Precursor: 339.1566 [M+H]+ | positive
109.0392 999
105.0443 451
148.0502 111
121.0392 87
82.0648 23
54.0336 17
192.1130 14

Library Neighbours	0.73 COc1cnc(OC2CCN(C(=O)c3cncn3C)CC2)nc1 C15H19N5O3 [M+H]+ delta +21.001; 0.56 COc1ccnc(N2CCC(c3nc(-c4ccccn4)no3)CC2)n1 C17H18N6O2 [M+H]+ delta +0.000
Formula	C17H18N6O2
Precursor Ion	C17H19N6O2+
Fragments	148.0502 C7H6N3O+, 121.0392 C6H5N2O+, 109.0392 C5H5N2O+, 105.0443 C6H5N2+
Smiles	o1nc(-c2ccncc2)nc1C1CCCCN1C(=O)c1ccnn1C
Name	4-{5-[1-(1-METHYL-1H-PYRAZOLE-5-CARBONYL)PIPERIDIN-2-YL]-1,2,4-OXADIAZOL-3-YL}PYRIDINE
Instrument	Orbitrap ID-X
Collision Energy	60% (normalized)
